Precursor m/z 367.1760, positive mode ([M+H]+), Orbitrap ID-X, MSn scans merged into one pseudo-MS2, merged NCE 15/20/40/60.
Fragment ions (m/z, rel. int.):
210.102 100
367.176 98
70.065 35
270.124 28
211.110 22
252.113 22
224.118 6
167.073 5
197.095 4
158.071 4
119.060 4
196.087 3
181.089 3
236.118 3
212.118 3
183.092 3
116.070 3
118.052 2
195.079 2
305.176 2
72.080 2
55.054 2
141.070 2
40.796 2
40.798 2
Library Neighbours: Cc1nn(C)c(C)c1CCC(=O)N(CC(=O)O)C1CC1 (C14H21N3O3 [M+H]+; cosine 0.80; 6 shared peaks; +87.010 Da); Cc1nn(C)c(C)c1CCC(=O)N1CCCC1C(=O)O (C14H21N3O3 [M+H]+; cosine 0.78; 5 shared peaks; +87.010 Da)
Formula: C20H22N4O3
Fragments: 211.110 C13H13N3+; 210.102 C13H12N3+; 70.065 C4H8N+
Rdbe: 12
Smiles: c1(C)nc2c3ccccc3nn2c(C)c1CCC(=O)N1CCCC1C(=O)O
